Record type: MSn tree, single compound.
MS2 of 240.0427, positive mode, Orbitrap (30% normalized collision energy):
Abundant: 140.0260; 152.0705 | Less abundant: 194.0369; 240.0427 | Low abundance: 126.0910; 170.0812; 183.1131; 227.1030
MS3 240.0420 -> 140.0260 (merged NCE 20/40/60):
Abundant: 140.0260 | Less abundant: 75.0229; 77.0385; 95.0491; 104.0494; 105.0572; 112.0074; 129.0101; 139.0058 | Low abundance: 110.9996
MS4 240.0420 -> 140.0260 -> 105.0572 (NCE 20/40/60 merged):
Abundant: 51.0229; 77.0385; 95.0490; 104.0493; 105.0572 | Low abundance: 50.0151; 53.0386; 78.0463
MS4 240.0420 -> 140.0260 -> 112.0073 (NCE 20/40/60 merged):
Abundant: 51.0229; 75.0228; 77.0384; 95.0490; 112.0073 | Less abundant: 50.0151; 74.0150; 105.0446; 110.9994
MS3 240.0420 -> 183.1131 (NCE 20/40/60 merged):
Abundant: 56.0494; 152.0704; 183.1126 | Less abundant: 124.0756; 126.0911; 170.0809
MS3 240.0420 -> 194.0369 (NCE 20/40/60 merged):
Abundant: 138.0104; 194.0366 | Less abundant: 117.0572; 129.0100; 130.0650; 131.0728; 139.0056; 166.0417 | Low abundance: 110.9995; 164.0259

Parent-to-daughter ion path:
C11H11ClNO3+ -(C4H4O3)-> C7H7ClN+ -(Cl)-> C7H7N+
C11H11ClNO3+ -(C4H4O3)-> C7H7ClN+ -(CH2N)-> C6H5Cl+
C11H11ClNO3+ -(CH2O2)-> C10H9ClNO+
PRECURSOR_TYPE: [M+H]+
Best-fit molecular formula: C11H10ClNO3
Candidate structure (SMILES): O=C(O)C1CC(=O)N(c2ccc(Cl)cc2)C1
